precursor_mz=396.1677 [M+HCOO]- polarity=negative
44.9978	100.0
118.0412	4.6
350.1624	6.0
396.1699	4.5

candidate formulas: C19H21N5O2 (-0.1 ppm), C19H29NOS2 (+1.3 ppm), C16H25ClF3N3 (+1.7 ppm), C14H22ClN9 (+2.4 ppm); 20 CHNOPSFCl formulas within 5 ppm
formula: C19H21N5O2
precursor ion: C20H22N5O4-
smiles: O=C(c1cccc(NCc2cnc3ccnn3c2)c1)N1CCCC(O)C1
instrument: Orbitrap ID-X, MSn scans merged into one pseudo-MS2
collision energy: stepped or merged NCE 15/20/40/60
